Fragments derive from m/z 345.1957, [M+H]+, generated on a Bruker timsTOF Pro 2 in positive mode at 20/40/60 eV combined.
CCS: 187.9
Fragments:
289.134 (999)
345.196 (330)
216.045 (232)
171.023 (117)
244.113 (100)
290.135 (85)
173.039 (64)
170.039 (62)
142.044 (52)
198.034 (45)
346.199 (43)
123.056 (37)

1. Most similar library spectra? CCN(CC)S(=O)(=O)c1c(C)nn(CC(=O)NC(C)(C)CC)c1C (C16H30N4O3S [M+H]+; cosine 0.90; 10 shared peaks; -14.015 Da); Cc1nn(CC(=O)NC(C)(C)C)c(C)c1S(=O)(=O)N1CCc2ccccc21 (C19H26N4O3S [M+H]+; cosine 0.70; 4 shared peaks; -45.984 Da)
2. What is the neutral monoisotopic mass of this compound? 344.1882
3. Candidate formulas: C15H28N4O3S (+0.6 ppm), C10H29ClN8OS (+3.1 ppm), C10H23F3N8O2 (-3.4 ppm), C10H26ClFN8O2 (+9.6 ppm); 38 CHNOPSFCl formulas within 10 ppm
4. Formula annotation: C15H28N4O3S
5. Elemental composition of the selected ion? C15H29N4O3S+
6. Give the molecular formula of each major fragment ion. 289.134 C11H21N4O3S+, 244.113 C10H18N3O2S+, 170.039 C6H8N3OS+
7. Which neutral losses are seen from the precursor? C4H8 (butene) to 289.134
8. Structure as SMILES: O=S(=O)(c1c(C)nn(CC(=O)NC(C)(C)C)c1C)N(CC)CC
